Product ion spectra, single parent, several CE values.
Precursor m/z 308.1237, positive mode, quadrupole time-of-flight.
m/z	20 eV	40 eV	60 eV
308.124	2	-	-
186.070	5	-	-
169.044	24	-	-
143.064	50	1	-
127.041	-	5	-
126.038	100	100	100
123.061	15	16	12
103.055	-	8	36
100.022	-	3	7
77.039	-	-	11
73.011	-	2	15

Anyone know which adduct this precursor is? [M+H]+
Product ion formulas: 169.044 C7H9N2OS+; 143.064 C6H11N2S+; 126.038 C6H8NS+; 123.061 C8H8F+; 103.055 C8H7+; 77.039 C6H5+
Elemental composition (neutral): C15H18FN3OS
Resolved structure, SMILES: Cc1csc(C(C)NC(=O)NC(C)c2ccc(F)cc2)n1
